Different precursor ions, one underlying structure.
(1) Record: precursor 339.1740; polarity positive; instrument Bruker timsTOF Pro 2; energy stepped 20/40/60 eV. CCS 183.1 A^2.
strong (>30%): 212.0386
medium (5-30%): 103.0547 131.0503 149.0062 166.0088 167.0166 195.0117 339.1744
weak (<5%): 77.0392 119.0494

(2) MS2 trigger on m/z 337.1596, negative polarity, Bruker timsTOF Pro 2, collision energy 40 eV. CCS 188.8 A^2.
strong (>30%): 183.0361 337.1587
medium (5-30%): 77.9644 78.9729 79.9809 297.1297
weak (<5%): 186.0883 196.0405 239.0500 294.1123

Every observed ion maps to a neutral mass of 338.1667 from 339.1740 as [M+H]+, 338.1669 from 337.1596 as [M-H]-.
- MolecularFormula: C17H26N2O3S
- Annotate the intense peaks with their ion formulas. from the [M-H]- precursor, 183.0361 C8H9NO2S-, 79.9809 H2NO2S-, 78.9729 HNO2S-, 77.9644 NO2S-
- SMILES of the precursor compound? Cc1cc(C)c(S(N)(=O)=O)cc1C(=O)N(CCC(C)C)C1CC1
